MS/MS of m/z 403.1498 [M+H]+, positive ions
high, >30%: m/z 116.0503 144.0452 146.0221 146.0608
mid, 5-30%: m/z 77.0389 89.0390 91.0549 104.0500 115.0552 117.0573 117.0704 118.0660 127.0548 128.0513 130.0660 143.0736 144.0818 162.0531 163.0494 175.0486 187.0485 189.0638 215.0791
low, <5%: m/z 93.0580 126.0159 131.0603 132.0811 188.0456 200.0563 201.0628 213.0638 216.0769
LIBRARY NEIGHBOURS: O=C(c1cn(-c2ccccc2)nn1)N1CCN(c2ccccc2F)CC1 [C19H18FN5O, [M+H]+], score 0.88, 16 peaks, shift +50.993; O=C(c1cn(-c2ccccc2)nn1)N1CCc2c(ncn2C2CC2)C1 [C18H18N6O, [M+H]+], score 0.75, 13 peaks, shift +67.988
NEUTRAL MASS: 402.1416
CANDIDATE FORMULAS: C19H17F3N6O (+2.3 ppm), C13H28ClN4O6P (-2.4 ppm), C18H28Cl2N4S (+3.4 ppm), C26H23FOS (-7.1 ppm); 156 CHNOPSFCl formulas within 10 ppm
FORMULA: C19H17F3N6O
FRAGMENTS: 189.0638 C8H8F3N2+; 187.0485 C8H6F3N2+; 146.0221 C6H3F3N+; 104.0500 C7H6N+; 77.0389 C6H5+
GROUPS: amide; benzene ring; pyridine; piperazine; trifluoromethyl
NAME: 1-(1-phenyl-1H-1,2,3-triazole-4-carbonyl)-4-[5-(trifluoromethyl)pyridin-2-yl]piperazine
SMILES: O=C(c1cn(-c2ccccc2)nn1)N1CCN(c2ccc(C(F)(F)F)cn2)CC1
INSTRUMENT: Bruker timsTOF Pro 2
COLLISION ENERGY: 60 eV
CCS: 190.4
